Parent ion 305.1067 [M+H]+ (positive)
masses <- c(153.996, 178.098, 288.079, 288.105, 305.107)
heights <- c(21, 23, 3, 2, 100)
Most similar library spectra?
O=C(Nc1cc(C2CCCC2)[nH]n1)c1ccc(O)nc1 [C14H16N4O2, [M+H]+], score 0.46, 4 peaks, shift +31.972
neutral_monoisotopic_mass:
304.0994
Molecular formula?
C14H16N4O2S
Identify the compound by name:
5-[4-(1H-imidazol-2-yl)piperidine-1-carbonyl]thiophene-2-carboxamide
Structure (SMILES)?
NC(=O)c1ccc(C(=O)N2CCC(c3ncc[nH]3)CC2)s1
Which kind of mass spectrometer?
Orbitrap ID-X
Collision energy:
NCE 20%
